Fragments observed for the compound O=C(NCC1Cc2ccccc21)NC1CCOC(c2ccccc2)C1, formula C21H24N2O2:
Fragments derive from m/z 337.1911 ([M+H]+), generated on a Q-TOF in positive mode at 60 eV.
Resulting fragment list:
#Ion m/z,Relative intensity,annotation
117.0708,1000,C9H9+
128.0630,917,C10H8+
115.0551,731,C9H7+
91.0548,435,C7H7+
127.0551,170,C10H7+
74.0601,108,C3H8NO+
141.0703,52,C11H9+
143.0857,48,C11H11+
131.0863,29,C10H11+
Collision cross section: 181.0
